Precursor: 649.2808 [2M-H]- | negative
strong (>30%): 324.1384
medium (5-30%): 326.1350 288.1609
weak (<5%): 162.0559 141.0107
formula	C17H24ClNO3
fragments	288.1609 C17H22NO3-, 141.0107 C7H6ClO-
smiles	CC(O)(CNC(=O)Cc1ccc(O)cc1Cl)C1CCCCC1
name	2-(2-chloro-4-hydroxyphenyl)-N-(2-cyclohexyl-2-hydroxypropyl)acetamide
instrument	Bruker timsTOF Pro 2
collision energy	stepped 20/40/60 eV
ccs	250.7
